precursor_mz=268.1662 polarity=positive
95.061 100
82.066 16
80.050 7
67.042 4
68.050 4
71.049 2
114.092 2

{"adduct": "[M+H]+", "neutral_mass": "267.1583", "formula": "C13H21N3O3", "smiles": "COCC1CC(OC)CN1C(=O)Cc1ccn(C)n1", "instrument": "Bruker timsTOF Pro 2", "collision_energy": "60 eV", "ccs": "159.9"}
